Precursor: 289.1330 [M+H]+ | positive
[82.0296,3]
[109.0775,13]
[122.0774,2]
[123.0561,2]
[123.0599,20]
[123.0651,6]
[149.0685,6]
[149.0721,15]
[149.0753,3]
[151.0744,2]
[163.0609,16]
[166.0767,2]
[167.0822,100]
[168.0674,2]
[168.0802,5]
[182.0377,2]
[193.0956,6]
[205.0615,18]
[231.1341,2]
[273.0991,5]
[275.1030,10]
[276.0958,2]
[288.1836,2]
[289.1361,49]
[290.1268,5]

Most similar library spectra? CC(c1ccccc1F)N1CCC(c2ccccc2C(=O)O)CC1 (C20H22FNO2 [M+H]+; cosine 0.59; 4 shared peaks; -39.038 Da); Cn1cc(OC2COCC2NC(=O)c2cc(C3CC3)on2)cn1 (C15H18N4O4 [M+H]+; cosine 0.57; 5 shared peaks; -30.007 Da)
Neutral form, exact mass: 288.1274
Formula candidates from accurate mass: C14H16F4N2 (+2.6 ppm), C16H17FN2O2 (-5.8 ppm), C17H21O2P (-7.6 ppm); 29 CHNOPSFCl formulas within 10 ppm
Proposed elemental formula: C16H17FN2O2
Functional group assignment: amide, alcohol, aniline nitrogen, benzene ring, aryl fluoride
Write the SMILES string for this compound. CC(Nc1cccc(NC(=O)CO)c1)c1cccc(F)c1
Instrument: Bruker timsTOF Pro 2
CE: 20 eV
CCS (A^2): 169.2
